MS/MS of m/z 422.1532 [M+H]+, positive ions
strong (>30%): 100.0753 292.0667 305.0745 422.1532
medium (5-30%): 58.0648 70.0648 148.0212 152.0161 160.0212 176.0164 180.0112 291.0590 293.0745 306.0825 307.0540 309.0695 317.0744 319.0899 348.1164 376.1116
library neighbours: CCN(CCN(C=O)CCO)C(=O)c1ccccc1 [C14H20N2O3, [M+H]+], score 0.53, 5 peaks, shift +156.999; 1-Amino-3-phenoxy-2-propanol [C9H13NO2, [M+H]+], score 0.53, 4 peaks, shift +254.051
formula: C23H23N3O3S
fragments: 376.1116 C21H18N3O2S+; 348.1164 C20H18N3OS+; 317.0744 C19H13N2OS+; 309.0695 C17H13N2O2S+; 305.0745 C18H13N2OS+; 292.0667 C17H12N2OS+; 291.0590 C17H11N2OS+; 100.0753 C5H10NO+
smiles: ON=c1cc(-c2cc3sccc3cn2)oc2ccc(CCCN3CCOCC3)cc12
name: Foliglurax
instrument: Orbitrap ID-X
collision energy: merged NCE 20/45/60
